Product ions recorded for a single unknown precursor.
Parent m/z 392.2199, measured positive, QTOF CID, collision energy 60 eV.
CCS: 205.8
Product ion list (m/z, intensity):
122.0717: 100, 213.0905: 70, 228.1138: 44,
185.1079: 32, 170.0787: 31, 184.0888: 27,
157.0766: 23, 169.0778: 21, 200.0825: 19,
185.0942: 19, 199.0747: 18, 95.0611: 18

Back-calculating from [M+H]+, 392.2199 - 1.0073 yields a neutral mass of 391.2126 Da.
57 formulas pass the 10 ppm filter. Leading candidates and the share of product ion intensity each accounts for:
C21H25N7O +1.4 ppm, 100%
C18H26FN7O2 -1.5 ppm, 100%
C20H29N3O5 +4.9 ppm, 100%
Fragment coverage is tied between C21H25N7O and C20H29N3O5; the assignment is C21H25N7O (+1.4 ppm, RDBE 13).
Major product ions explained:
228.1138 C13H14N3O+, loss of C8H12N4
200.0825 C11H10N3O+, loss of C10H16N4
185.1079 C12H13N2+, loss of C9H13N5O
184.0888 C11H10N3+, loss of C10H16N4O
169.0778 C11H9N2+, loss of C10H17N5O
157.0766 C10H9N2+, loss of C11H17N5O
122.0717 C6H8N3+, loss of C15H18N4O
Substructure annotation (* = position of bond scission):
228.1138 *C(=O)Nc1cnn(-c2cccc(C)c2)c1CC
200.0825 *C(=O)Nc1cnn(-c2cccc(C)c2)c1*
185.1079 *c1cnn(-c2cccc(C)c2)c1CC
157.0766 *c1cnn(-c2cccc(C)c2)c1*
Taken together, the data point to N-[5-ethyl-1-(3-methylphenyl)-1H-pyrazol-4-yl]-4-(pyrazin-2-yl)piperazine-1-carboxamide (C21H25N7O; c1nn(-c2cccc(C)c2)c(CC)c1NC(=O)N1CCN(c2cnccn2)CC1).
